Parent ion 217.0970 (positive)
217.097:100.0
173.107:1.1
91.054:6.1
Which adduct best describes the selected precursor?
[M+H]+
Give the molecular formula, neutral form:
C12H12N2O2
Main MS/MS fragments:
91.054 C7H7+
Structure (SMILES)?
Cn1ncc(C(=O)O)c1Cc1ccccc1
MS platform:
Orbitrap ID-X
CE:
NCE 15%
